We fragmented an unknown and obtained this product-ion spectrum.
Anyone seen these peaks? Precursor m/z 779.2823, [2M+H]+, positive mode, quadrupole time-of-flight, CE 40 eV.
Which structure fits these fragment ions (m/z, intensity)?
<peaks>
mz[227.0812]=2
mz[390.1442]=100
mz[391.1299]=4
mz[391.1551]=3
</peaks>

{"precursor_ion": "C44H39N6O8+", "formula": "C22H19N3O4", "groups": "amide; lactam; benzene ring; pyridine", "smiles": "c1ccc2c(NC(=O)C3CC(=O)N(c4ccc5c(c4)OCCO5)C3)cccc2n1"}
